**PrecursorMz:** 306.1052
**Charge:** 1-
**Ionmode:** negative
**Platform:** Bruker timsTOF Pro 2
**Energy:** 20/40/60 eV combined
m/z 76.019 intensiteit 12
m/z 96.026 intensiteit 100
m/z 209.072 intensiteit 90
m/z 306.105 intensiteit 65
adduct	[M-H]-
neutral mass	307.1121
candidate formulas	C7H19F2N5O4S (-0.3 ppm), C12H22ClN3O2S (+1.1 ppm), C18H14FN3O (+1.3 ppm), C9H20ClF2N3O4 (+4.7 ppm); 40 CHNOPSFCl formulas within 10 ppm
formula	C18H14FN3O
groups	amide, benzene ring, pyridine, aryl fluoride
smiles	O=C(Nc1ccc(Cc2ccncc2)cc1)c1ccncc1F
